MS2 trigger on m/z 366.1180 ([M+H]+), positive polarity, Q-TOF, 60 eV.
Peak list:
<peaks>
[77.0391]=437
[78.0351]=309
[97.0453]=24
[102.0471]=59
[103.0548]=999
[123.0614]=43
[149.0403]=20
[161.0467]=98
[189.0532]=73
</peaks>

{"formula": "C16H14F3N5O2", "smiles": "Cn1nnc2c(C(=O)NCCc3ccc(OC(F)(F)F)cc3)ccnc21"}
